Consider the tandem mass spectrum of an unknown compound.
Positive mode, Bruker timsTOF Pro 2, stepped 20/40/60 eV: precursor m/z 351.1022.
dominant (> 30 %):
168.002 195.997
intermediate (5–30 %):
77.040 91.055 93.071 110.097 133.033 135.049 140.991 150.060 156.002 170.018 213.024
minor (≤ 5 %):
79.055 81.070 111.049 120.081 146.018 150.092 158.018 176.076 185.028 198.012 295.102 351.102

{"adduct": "[M+H]+", "formula": "C16H16ClFN4O2", "groups": "amide; alcohol; benzene ring; aryl fluoride; aryl chloride", "smiles": "C12(CCC1)C(O)CC2NC(=O)c1cn(-c2cccc(Cl)c2F)nn1", "name": "1-(3-chloro-2-fluorophenyl)-N-{3-hydroxyspiro[3.3]heptan-1-yl}-1H-1,2,3-triazole-4-carboxamide"}
